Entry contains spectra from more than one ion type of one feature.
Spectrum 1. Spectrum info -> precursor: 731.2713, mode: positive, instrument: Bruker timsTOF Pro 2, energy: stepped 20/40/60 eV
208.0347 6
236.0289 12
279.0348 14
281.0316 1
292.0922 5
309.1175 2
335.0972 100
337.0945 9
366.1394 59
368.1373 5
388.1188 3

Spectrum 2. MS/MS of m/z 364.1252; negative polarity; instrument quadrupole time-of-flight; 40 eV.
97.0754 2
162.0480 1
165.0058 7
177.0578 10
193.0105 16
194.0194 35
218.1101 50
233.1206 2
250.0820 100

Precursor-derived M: 365.1320 from 731.2713 as [2M+H]+; 365.1325 from 364.1252 as [M-H]-.
Question: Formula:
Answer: C16H20FN5O2S
Question: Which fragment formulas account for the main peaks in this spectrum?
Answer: from the [2M+H]+ precursor, 366.1394 C16H21FN5O2S+; 335.0972 C15H16FN4O2S+; 279.0348 C11H8FN4O2S+; 236.0289 C10H7FN3OS+
Question: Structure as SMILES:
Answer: CNC(=O)NC(=O)CSc1nnc(-c2ccccc2F)n1CC(C)C
